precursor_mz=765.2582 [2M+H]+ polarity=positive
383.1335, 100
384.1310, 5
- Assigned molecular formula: C17H17F3N4O3
- Parent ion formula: C34H35F6N8O6+
- MS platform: Bruker timsTOF Pro 2
- Which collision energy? 20 eV
- Collision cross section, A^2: 254.6
